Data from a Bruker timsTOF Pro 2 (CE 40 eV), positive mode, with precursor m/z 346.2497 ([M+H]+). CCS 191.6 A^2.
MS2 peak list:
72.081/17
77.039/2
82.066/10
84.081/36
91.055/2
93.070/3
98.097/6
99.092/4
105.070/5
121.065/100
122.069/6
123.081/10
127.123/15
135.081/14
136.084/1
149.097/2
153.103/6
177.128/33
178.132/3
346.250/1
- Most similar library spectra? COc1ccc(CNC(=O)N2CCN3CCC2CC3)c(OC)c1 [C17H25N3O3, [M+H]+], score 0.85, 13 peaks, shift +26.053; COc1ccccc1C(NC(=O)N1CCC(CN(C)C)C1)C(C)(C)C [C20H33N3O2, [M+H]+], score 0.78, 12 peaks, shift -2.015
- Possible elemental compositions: C13H31N9S (+0.3 ppm), C20H31N3O2 (+2.3 ppm), C18H36NO3P (-2.5 ppm), C10H29F2N9O2 (+3.5 ppm), C15H32ClN7 (+4.8 ppm); 14 CHNOPSFCl formulas within 10 ppm
- Give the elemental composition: C20H31N3O2
- Key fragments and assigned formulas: 177.128 C12H17O+; 121.065 C8H9O+; 84.081 C5H10N+
- Anything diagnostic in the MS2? 84.081 = tetrahydropyridinium (piperidine type)
- How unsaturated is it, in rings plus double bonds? 7
- Substructures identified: tertiary amine, urea, benzene ring, piperidine
- Suggested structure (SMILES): Cc1ccc(CNC(=O)N2CCN3CCC2CC3)c(OCC(C)C)c1
